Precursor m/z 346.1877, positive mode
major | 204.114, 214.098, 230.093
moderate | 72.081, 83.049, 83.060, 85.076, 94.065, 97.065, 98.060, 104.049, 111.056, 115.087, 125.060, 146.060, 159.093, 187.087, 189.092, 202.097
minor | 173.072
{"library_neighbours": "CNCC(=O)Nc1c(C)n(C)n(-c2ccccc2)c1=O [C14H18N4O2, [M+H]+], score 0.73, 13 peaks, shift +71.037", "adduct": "[M+H]+", "neutral_mass": "345.1801", "formula": "C17H23N5O3", "fragments": "230.093 C12H12N3O2+; 214.098 C12H12N3O+; 204.114 C11H14N3O+; 187.087 C11H11N2O+; 159.093 C10H11N2+; 83.060 C4H7N2+; 83.049 C5H7O+; 72.081 C4H10N+", "diagnostic_ions": "72.081 = valine immonium", "smiles": "Cc1c(NC(=O)C(NC(N)=O)C(C)C)c(=O)n(-c2ccccc2)n1C", "name": "(2S)-2-(carbamoylamino)-N-(1,5-dimethyl-3-oxo-2-phenyl-2,3-dihydro-1H-pyrazol-4-yl)-3-methylbutanamide", "instrument": "Bruker timsTOF Pro 2", "collision_energy": "40 eV", "ccs": "184.7"}
